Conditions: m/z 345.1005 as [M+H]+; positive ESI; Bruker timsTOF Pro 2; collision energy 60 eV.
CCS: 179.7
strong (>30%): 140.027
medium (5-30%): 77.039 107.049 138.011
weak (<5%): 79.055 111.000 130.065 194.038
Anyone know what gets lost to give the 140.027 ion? C11H11NO3
Which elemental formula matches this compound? C18H17ClN2O3
How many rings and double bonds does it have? 11
Which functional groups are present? amide; lactam; phenol; benzene ring; aryl chloride
Putative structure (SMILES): O=C(Cc1cccc(O)c1)NC1CCN(c2ccccc2Cl)C1=O
Any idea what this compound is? N-[1-(2-chlorophenyl)-2-oxopyrrolidin-3-yl]-2-(3-hydroxyphenyl)acetamide
